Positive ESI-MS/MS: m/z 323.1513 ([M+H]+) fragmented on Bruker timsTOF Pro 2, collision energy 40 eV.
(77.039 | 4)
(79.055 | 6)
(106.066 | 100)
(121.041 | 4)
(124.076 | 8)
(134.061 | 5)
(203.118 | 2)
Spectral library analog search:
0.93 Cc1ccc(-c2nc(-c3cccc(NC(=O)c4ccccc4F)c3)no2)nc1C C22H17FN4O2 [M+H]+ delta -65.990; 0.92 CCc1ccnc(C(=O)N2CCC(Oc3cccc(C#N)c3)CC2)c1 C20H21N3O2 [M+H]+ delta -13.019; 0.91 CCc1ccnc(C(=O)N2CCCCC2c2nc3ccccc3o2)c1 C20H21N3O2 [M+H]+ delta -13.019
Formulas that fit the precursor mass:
C7H21ClF2N8O2 (-1.2 ppm), C18H18N4O2 (+3.3 ppm), C15H28ClO3P (-7.6 ppm), C11H15FN10O (+8.0 ppm), C15H19F5N2 (-8.7 ppm); 37 CHNOPSFCl formulas within 10 ppm
Which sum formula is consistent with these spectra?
C18H18N4O2
Neutral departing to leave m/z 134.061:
C10H11N3O
What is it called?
6-{[1-(4-ethylpyridine-2-carbonyl)pyrrolidin-3-yl]oxy}pyridine-3-carbonitrile
Enter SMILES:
c1(OC2CCN(C(=O)c3cc(CC)ccn3)C2)ccc(C#N)cn1
